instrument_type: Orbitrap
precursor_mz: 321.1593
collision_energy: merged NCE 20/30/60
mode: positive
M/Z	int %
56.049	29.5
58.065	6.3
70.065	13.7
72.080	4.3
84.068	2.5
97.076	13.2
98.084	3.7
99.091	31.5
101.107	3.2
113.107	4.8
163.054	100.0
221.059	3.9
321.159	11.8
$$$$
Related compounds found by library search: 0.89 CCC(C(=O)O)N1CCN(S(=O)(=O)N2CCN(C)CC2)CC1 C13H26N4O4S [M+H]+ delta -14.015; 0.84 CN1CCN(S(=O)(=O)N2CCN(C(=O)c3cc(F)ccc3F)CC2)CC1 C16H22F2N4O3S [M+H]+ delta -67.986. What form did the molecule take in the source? [M+H]+. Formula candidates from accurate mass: C10H18F2N8O2 (-0.2 ppm), C12H24N4O4S (+0.6 ppm), C13H20N8S (-3.6 ppm), C15H23F3N2S (-4.3 ppm); 18 CHNOPSFCl formulas within 5 ppm. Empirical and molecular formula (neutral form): C12H24N4O4S. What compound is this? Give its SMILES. CC(C(=O)O)N1CCN(S(=O)(=O)N2CCN(C)CC2)CC1.
